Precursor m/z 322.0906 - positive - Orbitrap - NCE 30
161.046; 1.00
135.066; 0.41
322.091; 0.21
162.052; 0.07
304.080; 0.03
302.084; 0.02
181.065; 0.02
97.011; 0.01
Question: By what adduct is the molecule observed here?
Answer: [M+H]+
Question: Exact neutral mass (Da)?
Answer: 321.0837
Question: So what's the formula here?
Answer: C14H10F3N5O
Question: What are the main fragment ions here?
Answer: 304.080 C14H9F3N5+; 162.052 C7H7F3N+; 161.046 C7H5N4O+; 135.066 C6H7N4+
Question: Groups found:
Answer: urea; benzene ring; pyridine; trifluoromethyl
Question: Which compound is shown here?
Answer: 3-{[1,2,4]TRIAZOLO[1,5-A]PYRIDIN-8-YL}-1-[3-(TRIFLUOROMETHYL)PHENYL]UREA
Question: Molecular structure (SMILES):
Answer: c12ncnn1cccc2NC(=O)Nc1cccc(C(F)(F)F)c1
